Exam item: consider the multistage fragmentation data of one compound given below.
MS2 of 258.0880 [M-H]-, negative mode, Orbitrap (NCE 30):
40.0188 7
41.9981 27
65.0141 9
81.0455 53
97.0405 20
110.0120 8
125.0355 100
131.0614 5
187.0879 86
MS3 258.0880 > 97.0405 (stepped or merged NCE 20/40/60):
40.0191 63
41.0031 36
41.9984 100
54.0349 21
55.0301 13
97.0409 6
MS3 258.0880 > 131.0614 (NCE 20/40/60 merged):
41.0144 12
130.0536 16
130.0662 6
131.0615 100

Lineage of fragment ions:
C13H12N3O3- -(C9H7NO2)-> C4H5N2O-
{"formula": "C13H13N3O3", "smiles": "Cc1ccc(NC(=O)c2cc(C(=O)O)nn2C)cc1"}
